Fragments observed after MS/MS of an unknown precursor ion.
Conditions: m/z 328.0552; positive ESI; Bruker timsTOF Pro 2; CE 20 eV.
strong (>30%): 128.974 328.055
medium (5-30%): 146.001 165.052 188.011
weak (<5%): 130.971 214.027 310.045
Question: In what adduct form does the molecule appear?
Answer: [M+H]+
Question: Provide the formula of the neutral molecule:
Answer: C15H12ClF2NO3
Question: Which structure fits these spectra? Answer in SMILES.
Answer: O=C(c1ccoc1Cl)N1CC(O)CC1c1ccc(F)c(F)c1
